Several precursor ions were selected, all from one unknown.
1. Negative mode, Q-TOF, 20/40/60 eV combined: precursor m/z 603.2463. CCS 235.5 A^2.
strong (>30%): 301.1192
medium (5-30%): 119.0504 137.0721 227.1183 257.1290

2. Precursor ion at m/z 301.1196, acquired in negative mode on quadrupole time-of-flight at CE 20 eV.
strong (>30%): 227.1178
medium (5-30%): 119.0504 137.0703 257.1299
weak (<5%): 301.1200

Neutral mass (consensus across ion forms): 302.1268 from 603.2463 as [2M-H]-; 302.1269 from 301.1196 as [M-H]-
FORMULA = C16H18N2O4
FRAGMENTS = from the [2M-H]- precursor, 301.1192 C16H17N2O4-, 257.1290 C15H17N2O2-, 227.1183 C14H15N2O-, 137.0721 C7H9N2O-, 119.0504 C8H7O-
SMILES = COc1ccc(CNC(=O)C2(C#N)CCCC2)cc1C(=O)O
NAME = 5-{[(1-cyanocyclopentyl)formamido]methyl}-2-methoxybenzoic acid
